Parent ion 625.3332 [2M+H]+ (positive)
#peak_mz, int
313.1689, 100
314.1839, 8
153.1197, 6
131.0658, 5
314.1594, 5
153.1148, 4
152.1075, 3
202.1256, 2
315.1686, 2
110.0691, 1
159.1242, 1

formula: C14H24N4O2S
fragments: 313.1689 C14H25N4O2S+, 153.1148 C7H13N4+
groups: sulfonamide
smiles: Cc1nnc2n1CC(NS(=O)(=O)CC1CCCCC1)CC2
name: 1-cyclohexyl-N-{3-methyl-5H,6H,7H,8H-[1,2,4]triazolo[4,3-a]pyridin-6-yl}methanesulfonamide
instrument: Bruker timsTOF Pro 2
collision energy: 60 eV
ccs: 238.0
